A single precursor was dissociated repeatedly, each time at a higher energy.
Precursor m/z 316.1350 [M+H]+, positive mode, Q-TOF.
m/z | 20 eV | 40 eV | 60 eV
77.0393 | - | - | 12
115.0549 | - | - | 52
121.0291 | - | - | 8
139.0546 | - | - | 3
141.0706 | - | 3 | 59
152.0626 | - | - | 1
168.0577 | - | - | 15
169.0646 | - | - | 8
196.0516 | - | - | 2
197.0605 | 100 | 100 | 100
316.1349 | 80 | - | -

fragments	115.0549 C6H8FO+, 77.0393 C3H6FO+
formula	C18H18FNO3
smiles	O=C(c1ccccc1Oc1ccccc1)N1CCC(F)(CO)C1
